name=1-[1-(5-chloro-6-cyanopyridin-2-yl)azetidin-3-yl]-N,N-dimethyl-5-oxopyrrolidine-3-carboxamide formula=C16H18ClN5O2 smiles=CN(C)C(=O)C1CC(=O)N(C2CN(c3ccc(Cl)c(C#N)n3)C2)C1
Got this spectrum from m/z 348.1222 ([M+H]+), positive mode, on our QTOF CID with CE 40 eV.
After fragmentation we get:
mz	Abund	Annotation
192.0327	100	C9H7ClN3+
140.0714	41	C7H10NO2+
166.0173	35	C7H5ClN3+
154.0869	18	C8H12NO2+
204.0330	14	C10H7ClN3+
156.0563	14	C9H6N3+
157.0638	13
136.9906	11	C6H2ClN2+
Collision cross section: 181.1
